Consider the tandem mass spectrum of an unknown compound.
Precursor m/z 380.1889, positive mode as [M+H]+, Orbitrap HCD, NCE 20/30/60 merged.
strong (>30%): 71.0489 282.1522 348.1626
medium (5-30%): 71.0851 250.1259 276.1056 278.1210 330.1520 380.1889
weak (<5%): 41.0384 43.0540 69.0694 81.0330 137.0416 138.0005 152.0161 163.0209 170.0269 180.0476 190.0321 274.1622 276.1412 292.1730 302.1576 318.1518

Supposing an [M+H]+ ion, M works out to 380.1889 - 1.0073 = 379.1816 Da.
Entry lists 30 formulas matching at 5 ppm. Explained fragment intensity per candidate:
C12H25N7O7 +0.2 ppm, 93%
C20H29NO4S -0.3 ppm, 99%
C10H27F2N7O4S +0.8 ppm, 86%
With C20H29NO4S, the peak at m/z 152.0161 becomes C7H6NOS+; with C12H25N7O7 it stays unassigned.
Most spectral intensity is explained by C20H29NO4S; it sits at -0.3 ppm with RDBE 7.
Fragment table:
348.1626 C19H26NO3S+, loss of methanol (CH4O)
330.1520 C19H24NO2S+, loss of CH6O2
282.1522 C15H24NO2S+, loss of C5H6O2
276.1056 C15H18NO2S+, loss of C5H12O2
250.1259 C14H20NOS+, loss of C6H10O3
71.0851 C5H11+, loss of C15H19NO4S
71.0489 C4H7O+, loss of C16H23NO3S
Taken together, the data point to CCC(C)(C)C1CCc2c(sc(NC(=O)C3CCCO3)c2C(=O)OC)C1 (C20H29NO4S).
Q: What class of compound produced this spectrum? Thiophene carboxylic acids and derivatives
